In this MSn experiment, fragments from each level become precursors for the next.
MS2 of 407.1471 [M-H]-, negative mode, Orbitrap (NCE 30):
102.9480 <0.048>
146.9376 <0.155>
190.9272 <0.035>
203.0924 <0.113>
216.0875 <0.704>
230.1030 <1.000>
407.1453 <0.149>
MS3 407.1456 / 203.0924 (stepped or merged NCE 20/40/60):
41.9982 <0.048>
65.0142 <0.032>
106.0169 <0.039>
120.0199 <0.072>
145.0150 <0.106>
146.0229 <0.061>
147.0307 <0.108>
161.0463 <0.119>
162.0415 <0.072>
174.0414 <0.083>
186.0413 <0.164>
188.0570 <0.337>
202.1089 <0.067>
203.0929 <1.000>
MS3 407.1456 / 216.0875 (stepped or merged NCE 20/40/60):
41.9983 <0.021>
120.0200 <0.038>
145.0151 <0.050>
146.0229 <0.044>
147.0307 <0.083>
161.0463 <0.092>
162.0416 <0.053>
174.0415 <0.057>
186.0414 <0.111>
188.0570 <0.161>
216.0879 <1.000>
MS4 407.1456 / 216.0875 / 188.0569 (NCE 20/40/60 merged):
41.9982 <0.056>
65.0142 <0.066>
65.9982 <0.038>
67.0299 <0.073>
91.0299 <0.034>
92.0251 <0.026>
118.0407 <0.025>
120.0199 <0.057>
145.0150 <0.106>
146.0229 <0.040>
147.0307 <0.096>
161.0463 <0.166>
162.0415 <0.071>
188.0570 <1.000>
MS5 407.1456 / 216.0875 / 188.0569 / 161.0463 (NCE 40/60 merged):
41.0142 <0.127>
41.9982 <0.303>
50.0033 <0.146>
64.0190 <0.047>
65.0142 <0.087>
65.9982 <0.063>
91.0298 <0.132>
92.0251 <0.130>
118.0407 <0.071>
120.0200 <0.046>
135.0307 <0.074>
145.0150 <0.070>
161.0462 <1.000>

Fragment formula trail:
C20H19N6O4-, minus C10H9NO3 gives C10H10N5O-, minus C2H4 gives C8H6N5O-, minus CHN gives C7H5N4O-
Write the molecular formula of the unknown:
C20H20N6O4
Compound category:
Benzene and substituted derivatives / Benzoic acids and derivatives
Annotated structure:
COC(=O)c1ccc(NC(=O)Cn2cnc3nc(N4CCCC4)ncc3c2=O)cc1
